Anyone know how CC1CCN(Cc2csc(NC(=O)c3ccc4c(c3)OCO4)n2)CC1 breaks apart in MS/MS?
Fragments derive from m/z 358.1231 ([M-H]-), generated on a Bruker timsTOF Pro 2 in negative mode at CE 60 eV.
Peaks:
189.0316 100
93.0336 38 C6H5O-
161.0351 36
118.0289 25 C7H4NO-
121.0286 13 C7H5O2-
83.9918 8 C3H2NS-
113.0128 7
180.9945 3
CCS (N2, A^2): 195.6
